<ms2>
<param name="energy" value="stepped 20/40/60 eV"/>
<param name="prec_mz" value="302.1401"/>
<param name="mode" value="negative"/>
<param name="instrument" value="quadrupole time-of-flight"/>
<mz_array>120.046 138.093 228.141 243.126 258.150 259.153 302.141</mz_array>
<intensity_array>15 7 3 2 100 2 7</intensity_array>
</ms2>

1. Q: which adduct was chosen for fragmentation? [M-H]-
2. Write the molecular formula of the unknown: C17H21NO4
3. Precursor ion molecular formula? C17H20NO4-
4. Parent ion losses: CO2 (carbon dioxide) to 258.150
5. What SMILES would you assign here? COc1cc(CNC(=O)C2CC3CCC2C3)ccc1C(=O)O
